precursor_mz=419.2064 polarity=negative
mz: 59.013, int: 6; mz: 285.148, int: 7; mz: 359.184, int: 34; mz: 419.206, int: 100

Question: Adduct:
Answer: [M-H]-
Question: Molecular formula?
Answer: C23H32O7
Question: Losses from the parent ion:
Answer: C2H4O2 (acetic acid) to 359.184
Question: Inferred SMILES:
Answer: COC(=O)C1(C)CCC(O)C2(C)c3c(O)cc(C(C)C)cc3C(O)C(OC(C)=O)C12
Question: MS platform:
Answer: Orbitrap ID-X
Question: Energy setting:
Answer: NCE 20%
